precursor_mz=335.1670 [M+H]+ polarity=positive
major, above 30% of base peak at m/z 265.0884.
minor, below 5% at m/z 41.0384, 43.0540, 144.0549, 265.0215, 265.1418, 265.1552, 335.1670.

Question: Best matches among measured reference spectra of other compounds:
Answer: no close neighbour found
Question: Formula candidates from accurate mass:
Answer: C20H19FN4 (+1.0 ppm), C13H27N4O2PS (+1.5 ppm), C19H26O3S (-1.6 ppm), C10H25F2N4O4P (+4.7 ppm); 19 CHNOPSFCl formulas within 5 ppm
Question: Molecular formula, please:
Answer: C20H19FN4
Question: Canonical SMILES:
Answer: CCCCCn1c(-c2ccc(F)cc2)nc2nc3ccccc3nc21
Question: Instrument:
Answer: Orbitrap ID-X
Question: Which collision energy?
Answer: NCE 45%
